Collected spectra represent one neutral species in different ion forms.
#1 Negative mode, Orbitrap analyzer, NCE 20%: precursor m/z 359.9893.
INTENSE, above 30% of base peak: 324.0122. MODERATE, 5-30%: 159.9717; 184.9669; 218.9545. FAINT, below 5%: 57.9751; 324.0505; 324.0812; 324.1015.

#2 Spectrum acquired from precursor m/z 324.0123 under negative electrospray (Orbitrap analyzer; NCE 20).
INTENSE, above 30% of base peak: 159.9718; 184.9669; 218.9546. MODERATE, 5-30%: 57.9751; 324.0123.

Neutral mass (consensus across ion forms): 325.0199 from 359.9893 as [M+Cl]-; 325.0196 from 324.0123 as [M-H]-
- What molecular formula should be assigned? C14H13Cl2N3S
- Label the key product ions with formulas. from the [M+Cl]- precursor, 324.0122 C14H12Cl2N3S-, 159.9717 C6H4Cl2N-, 57.9751 CNS-
- Deduced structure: S=C(NCCc1ccccn1)Nc1ccc(Cl)c(Cl)c1
